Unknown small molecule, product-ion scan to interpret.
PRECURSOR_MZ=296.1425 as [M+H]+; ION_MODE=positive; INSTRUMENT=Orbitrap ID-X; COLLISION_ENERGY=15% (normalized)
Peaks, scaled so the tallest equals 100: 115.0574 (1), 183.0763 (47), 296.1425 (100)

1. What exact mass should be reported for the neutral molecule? 295.1354
2. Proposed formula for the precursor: C14H22N3O2S+
3. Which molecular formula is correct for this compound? C14H21N3O2S
4. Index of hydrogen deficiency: 6
5. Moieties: amide, thioether
6. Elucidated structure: Cc1nn(C)c(=O)c(C(=O)N2CC(C)SC(C)C2)c1C
